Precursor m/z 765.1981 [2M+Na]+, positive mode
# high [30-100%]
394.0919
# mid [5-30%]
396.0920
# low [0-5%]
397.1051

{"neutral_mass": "371.1037", "formula": "C19H18ClN3O3", "instrument": "Bruker timsTOF Pro 2", "collision_energy": "40 eV", "ccs": "267.4"}
